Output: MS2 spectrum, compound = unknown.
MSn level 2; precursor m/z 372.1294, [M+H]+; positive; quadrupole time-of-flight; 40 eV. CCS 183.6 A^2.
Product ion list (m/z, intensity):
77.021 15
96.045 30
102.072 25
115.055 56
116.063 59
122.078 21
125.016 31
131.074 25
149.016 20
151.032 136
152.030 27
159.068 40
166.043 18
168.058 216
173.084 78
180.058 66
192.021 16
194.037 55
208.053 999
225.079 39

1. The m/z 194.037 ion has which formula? C10H9ClNO+
2. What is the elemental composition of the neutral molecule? C17H20ClF2N3O2
3. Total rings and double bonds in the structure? 8
4. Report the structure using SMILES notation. CN1C(=O)CC(NC(=O)NCCC2CC2(F)F)C1c1ccc(Cl)cc1
